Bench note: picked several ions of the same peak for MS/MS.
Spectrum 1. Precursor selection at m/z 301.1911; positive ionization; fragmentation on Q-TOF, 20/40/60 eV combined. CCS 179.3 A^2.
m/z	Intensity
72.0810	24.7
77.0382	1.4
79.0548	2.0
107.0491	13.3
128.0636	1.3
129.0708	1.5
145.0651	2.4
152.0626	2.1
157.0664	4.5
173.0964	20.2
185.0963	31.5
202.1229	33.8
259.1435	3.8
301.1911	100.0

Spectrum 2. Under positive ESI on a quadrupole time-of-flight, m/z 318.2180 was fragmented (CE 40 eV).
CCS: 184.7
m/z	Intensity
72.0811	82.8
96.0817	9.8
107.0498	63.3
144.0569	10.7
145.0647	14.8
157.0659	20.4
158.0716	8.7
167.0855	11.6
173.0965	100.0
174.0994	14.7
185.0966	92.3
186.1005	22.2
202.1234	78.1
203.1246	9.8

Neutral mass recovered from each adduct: 317.2104 from 301.1911 as [M+H-NH3]+, 317.2107 from 318.2180 as [M+H]+.
Which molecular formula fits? C18H27N3O2
Annotated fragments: from the [M+H-NH3]+ precursor, 202.1229 C13H16NO+, 185.0963 C13H13O+, 173.0964 C12H13O+, 107.0491 C7H7O+, 72.0810 C4H10N+
Connectivity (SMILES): CC(C)NCC(=O)N1CCC2(CC1)CC(N)c1ccccc1O2
